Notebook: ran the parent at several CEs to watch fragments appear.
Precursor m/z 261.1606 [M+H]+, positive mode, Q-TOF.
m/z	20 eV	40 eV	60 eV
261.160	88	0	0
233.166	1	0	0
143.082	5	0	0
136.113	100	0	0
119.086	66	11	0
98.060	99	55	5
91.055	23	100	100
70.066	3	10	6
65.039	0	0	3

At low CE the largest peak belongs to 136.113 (C9H14N+); by high CE, 91.055 (C7H7+) is largest.
formula	C15H20N2O2
smiles	CC(CNC(=O)C1CCCC(=O)N1)c1ccccc1
